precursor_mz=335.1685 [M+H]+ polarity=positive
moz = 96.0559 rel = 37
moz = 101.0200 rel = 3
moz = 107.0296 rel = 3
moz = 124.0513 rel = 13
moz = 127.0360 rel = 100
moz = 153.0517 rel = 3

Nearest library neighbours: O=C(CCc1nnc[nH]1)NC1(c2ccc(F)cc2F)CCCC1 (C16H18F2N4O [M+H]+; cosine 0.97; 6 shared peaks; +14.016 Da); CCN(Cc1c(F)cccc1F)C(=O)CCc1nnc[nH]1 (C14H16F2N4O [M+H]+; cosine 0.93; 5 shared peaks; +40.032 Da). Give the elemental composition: C17H20F2N4O. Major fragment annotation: 153.0517 C9H7F2+, 127.0360 C7H5F2+, 124.0513 C5H6N3O+, 96.0559 C4H6N3+. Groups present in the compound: amide, benzene ring, aryl fluoride. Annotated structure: O=C(CCc1nnc[nH]1)NC1(c2ccc(F)cc2F)CCCCC1. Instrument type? Bruker timsTOF Pro 2. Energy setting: 60 eV. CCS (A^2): 178.9.
